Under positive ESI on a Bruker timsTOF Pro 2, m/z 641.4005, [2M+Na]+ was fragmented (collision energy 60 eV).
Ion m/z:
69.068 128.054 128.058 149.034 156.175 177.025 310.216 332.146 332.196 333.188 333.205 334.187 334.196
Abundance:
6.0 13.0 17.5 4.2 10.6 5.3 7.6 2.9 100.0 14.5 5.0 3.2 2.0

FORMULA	C16H27N3O3
FRAGMENTS	156.175 C10H22N+; 149.034 C7H5N2O2+; 69.068 C5H9+
RDBE	5
GROUPS	amide; imide; urea; pyrrolidine
SMILES	CCCC1(CCC)CCCN1C(=O)CN1CCC(=O)NC1=O
